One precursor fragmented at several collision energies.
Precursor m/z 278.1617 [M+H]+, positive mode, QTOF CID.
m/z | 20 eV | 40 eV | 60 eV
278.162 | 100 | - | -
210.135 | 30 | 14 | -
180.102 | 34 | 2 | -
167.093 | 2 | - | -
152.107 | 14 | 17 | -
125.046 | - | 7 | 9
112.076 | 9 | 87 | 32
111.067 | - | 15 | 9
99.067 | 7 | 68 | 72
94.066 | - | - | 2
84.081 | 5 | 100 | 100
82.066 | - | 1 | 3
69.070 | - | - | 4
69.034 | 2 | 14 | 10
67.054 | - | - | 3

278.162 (C13H20N5O2+) rules the low-energy spectrum, and 84.081 (C5H10N+) rules the high-energy one.
Formula: C13H19N5O2
Smiles: Cn1ncnc1NC(=O)C1CCCN(C(=O)C2CC2)C1
